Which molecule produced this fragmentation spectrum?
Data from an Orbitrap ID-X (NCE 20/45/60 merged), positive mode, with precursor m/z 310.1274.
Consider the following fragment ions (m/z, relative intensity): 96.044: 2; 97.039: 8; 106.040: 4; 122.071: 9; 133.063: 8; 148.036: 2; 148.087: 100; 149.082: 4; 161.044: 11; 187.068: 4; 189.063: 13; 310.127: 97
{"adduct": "[M+H]+", "formula": "C14H14F3N5", "smiles": "FC(F)(F)c1cc(N2CCN(c3ncccn3)CC2)ccn1"}
